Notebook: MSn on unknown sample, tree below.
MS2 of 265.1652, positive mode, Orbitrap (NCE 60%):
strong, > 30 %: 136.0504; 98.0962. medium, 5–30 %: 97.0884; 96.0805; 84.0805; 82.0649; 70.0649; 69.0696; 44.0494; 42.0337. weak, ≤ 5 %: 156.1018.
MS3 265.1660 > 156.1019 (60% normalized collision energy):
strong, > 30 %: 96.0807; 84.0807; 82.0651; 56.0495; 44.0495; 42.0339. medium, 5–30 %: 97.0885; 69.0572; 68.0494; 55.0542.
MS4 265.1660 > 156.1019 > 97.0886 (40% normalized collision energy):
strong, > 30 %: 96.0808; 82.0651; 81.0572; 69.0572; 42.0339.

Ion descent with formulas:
C13H21N4O2+ -(C5H7N3)-> C8H14NO2+ -(C2H3O2)-> C6H11N+
ADDUCT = [M+H]+
FORMULA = C13H20N4O2
SMILES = COC1(C)CCCN(C(=O)Nc2ccnnc2C)C1
NAME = 3-methoxy-3-methyl-N-(3-methylpyridazin-4-yl)piperidine-1-carboxamide
